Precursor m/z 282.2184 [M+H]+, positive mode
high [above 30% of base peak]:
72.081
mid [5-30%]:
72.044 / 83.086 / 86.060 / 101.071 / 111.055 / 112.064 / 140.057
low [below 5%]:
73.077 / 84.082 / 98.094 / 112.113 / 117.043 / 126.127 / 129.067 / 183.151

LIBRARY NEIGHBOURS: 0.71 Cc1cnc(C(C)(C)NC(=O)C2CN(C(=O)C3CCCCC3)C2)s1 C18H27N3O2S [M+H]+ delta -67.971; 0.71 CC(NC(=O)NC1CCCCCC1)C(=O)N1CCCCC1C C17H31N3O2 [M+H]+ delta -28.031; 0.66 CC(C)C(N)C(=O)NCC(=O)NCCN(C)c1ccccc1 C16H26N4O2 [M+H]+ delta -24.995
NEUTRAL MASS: 281.2103
CANDIDATE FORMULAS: C8H27N9S (+0.4 ppm), C12H28FN3O3 (-1.2 ppm), C15H27N3O2 (+2.8 ppm), C10H28ClN7 (+5.9 ppm), C8H24FN9O (+8.3 ppm)
FORMULA: C15H27N3O2
PRECURSOR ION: C15H28N3O2+
FRAGMENTS: 140.057 C6H8N2O2+, 111.055 C5H7N2O+, 101.071 C4H9N2O+, 72.081 C4H10N+, 72.044 C3H6NO+
DIAGNOSTIC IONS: 72.081 = valine immonium
SMILES: CC(C)C(N)C(=O)N1CCN(CC2CCCC2)C(=O)C1
NAME: 4-[(2S)-2-amino-3-methylbutanoyl]-1-(cyclopentylmethyl)piperazin-2-one
INSTRUMENT: Bruker timsTOF Pro 2
COLLISION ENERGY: 60 eV
CCS: 174.5
